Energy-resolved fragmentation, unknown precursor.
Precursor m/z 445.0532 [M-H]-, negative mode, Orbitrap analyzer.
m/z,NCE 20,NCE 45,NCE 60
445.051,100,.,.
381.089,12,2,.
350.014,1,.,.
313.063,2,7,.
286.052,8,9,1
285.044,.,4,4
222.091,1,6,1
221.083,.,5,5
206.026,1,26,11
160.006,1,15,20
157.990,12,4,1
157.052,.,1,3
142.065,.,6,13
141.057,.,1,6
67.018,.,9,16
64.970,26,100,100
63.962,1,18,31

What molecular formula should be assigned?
C20H18N2O6S2
Annotation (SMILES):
O=S(=O)(NCc1ccco1)c1cccc2c(S(=O)(=O)NCc3ccco3)cccc12
